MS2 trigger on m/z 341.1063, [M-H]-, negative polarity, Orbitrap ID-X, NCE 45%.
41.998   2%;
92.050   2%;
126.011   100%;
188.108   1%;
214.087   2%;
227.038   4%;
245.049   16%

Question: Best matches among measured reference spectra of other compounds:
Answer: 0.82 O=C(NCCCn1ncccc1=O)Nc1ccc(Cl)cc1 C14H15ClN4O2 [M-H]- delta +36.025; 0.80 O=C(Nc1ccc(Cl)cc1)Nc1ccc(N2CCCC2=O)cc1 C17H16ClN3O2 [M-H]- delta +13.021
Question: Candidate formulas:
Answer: C19H19ClN2O2 (+0.2 ppm), C16H22O6S (-0.4 ppm), C9H17ClF2N8O2 (+1.4 ppm), C12H19ClN8S (-1.8 ppm); 36 CHNOPSFCl formulas within 5 ppm
Question: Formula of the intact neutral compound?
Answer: C19H19ClN2O2
Question: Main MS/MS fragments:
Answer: 245.049 C13H10ClN2O-; 227.038 C13H8ClN2-; 126.011 C6H5ClN-
Question: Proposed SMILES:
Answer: O=C(Nc1ccc(Cl)cc1)c1ccccc1NC(=O)C1CCCC1
